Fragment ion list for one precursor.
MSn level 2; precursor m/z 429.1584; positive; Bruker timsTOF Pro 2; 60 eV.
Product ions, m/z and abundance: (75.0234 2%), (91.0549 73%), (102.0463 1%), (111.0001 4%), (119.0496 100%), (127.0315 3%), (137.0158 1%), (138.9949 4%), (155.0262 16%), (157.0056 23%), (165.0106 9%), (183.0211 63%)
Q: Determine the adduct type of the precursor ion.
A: [M+H]+
Q: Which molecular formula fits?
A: C23H25ClN2O4
Q: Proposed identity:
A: N-[(8-chloro-2,3-dihydro-1,4-benzodioxin-6-yl)methyl]-1-(4-methylbenzoyl)piperidine-3-carboxamide
Q: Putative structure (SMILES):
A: Cc1ccc(C(=O)N2CCCC(C(=O)NCc3cc(Cl)c4c(c3)OCCO4)C2)cc1
